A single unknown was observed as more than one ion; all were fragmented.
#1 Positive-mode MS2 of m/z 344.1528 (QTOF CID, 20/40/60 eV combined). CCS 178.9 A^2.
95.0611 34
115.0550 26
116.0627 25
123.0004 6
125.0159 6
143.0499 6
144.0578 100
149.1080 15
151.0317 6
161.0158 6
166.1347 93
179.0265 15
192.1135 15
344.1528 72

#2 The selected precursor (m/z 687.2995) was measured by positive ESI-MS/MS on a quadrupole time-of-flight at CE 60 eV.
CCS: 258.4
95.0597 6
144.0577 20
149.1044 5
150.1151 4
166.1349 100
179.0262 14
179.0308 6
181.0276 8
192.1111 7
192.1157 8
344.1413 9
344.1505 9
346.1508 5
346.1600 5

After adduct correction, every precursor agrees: 343.1455 from 344.1528 as [M+H]+, 343.1461 from 687.2995 as [2M+H]+.
{"formula": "C19H22ClN3O", "fragments": "from the [2M+H]+ precursor, 179.0262 C10H8ClO+, 166.1349 C9H16N3+, 150.1151 C9H14N2+, 95.0597 C5H7N2+", "smiles": "Cn1cc(CC2CCN(C(=O)C3CC3c3cccc(Cl)c3)C2)cn1"}
